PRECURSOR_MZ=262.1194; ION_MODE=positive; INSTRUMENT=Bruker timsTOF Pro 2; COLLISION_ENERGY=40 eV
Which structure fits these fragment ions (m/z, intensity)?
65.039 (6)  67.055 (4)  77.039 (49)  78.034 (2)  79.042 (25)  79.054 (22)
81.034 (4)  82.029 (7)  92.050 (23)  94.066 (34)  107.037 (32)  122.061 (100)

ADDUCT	[M+H]+
CANDIDATE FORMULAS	C13H15N3O3 (+3.0 ppm), C11H20NO4P (-3.3 ppm), C12H20ClNO3 (-4.0 ppm), C13H15F4N (-7.4 ppm); 16 CHNOPSFCl formulas within 10 ppm
FORMULA	C13H15N3O3
SMILES	c1(CN(C)C(=O)c2cc(C)no2)cccc(OC)n1
